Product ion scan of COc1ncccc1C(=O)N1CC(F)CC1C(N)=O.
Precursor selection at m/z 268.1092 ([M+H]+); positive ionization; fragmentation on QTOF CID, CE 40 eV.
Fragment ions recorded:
[136.040,100]|[122.024,15]|[108.045,7]
[106.030,8]|[94.029,4]|[80.050,13]
[78.034,25]
